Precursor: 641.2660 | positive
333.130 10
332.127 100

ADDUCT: [2M+Na]+
FORMULA: C16H20FNO4
FRAGMENTS: 332.127 C16H20FNNaO4+
RDBE: 7
INSTRUMENT: Bruker timsTOF Pro 2
COLLISION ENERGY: 40 eV
CCS: 236.9
